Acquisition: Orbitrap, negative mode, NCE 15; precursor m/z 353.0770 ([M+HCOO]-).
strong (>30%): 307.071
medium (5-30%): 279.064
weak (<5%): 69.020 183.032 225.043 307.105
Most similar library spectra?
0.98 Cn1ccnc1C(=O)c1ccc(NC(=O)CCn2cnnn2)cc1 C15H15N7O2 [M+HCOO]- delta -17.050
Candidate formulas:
C12H13ClN6O2 (-0.2 ppm), C8H18ClFN2O7 (+0.5 ppm), C9H17Cl2F3N4 (+1.8 ppm), C11H17ClF4O3 (-4.7 ppm), C9H19ClF2N2O3S (+4.9 ppm); 34 CHNOPSFCl formulas within 5 ppm
Candidate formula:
C12H13ClN6O2
Fragmentation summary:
307.071 C12H12ClN6O2-; 183.032 C8H8ClN2O-; 69.020 CHN4-
Mass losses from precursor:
CH2O2 (formic acid from the adduct) to 307.071
What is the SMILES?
CNC(=O)c1cc(NC(=O)CCn2cnnn2)ccc1Cl
